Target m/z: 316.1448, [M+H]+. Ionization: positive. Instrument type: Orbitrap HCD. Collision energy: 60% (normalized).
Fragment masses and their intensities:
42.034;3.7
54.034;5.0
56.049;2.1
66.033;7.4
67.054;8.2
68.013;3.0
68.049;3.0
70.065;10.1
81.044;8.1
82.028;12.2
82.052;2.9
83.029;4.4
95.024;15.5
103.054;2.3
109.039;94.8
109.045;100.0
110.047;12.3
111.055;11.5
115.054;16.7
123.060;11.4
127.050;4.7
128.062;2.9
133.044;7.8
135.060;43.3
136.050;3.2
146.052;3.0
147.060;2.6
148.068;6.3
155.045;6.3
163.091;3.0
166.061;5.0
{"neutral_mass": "315.1383", "formula": "C17H18FN3O2", "smiles": "COc1nccc(C(=O)N2CCCC2Cc2cccc(F)c2)n1"}
